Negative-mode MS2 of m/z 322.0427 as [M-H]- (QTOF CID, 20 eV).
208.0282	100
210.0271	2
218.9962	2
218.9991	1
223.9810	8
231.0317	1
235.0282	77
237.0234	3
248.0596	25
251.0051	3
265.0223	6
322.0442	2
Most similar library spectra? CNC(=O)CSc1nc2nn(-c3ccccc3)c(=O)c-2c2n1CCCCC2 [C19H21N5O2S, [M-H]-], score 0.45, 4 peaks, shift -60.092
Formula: C14H14ClN3O2S
Main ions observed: 265.0223 C12H10ClN2OS-
Q: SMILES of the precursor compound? C=CCn1c(SCC(=O)NC)nc2ccc(Cl)cc2c1=O
